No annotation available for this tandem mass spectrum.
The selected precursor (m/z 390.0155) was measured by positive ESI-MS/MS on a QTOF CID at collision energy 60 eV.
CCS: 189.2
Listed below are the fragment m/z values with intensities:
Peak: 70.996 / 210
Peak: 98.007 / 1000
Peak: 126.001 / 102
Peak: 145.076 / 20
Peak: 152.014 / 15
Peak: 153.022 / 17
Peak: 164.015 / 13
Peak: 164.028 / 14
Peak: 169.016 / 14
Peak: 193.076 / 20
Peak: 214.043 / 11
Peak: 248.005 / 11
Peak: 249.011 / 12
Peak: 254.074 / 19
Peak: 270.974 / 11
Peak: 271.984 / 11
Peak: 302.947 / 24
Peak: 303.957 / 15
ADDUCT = [M+H]+
NEUTRAL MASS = 389.0071
PRECURSOR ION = C14H14ClFN3O3S2+
FORMULA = C14H13ClFN3O3S2
SMILES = O=C(Cc1cscn1)Nc1cc(S(=O)(=O)NC2CC2)c(Cl)cc1F
